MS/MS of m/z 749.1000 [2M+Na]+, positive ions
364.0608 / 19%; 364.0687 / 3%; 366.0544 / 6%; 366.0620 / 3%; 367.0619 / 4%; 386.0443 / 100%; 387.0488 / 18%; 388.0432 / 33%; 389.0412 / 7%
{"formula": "C14H18ClNO6S", "precursor_ion": "C28H36Cl2N2NaO12S2+", "instrument": "Bruker timsTOF Pro 2", "collision_energy": "20 eV", "ccs": "264.7"}
